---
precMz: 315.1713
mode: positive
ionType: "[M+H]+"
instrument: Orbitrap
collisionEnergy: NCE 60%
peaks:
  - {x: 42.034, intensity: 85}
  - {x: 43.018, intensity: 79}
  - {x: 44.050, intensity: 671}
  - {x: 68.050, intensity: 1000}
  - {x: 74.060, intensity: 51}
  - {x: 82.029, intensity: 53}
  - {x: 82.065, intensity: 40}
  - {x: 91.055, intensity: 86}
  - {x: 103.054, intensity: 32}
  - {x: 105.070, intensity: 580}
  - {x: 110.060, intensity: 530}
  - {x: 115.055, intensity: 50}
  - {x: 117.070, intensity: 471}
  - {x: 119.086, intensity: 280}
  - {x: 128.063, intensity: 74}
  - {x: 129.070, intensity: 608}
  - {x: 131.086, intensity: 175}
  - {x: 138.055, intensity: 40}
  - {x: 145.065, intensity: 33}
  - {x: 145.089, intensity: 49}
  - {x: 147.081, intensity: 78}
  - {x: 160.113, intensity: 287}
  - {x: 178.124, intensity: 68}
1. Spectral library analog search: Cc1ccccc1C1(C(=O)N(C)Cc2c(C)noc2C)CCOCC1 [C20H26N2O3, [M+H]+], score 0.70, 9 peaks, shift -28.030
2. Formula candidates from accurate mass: C13H25F3N2OS (+0.2 ppm), C11H28ClN4O2P (+0.6 ppm), C9H24FN6O3P (+2.8 ppm), C18H22N2O3 (+3.1 ppm); 18 CHNOPSFCl formulas within 5 ppm
3. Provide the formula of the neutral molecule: C18H22N2O3
4. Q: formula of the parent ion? C18H23N2O3+
5. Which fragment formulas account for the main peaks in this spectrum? 160.113 C11H14N+; 129.070 C10H9+; 119.086 C9H11+; 117.070 C9H9+; 110.060 C6H8NO+; 105.070 C8H9+; 68.050 C4H6N+; 44.050 C2H6N+
6. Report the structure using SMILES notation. Cc1noc(C)c1CC(=O)N(C)CC1Cc2ccccc2CO1
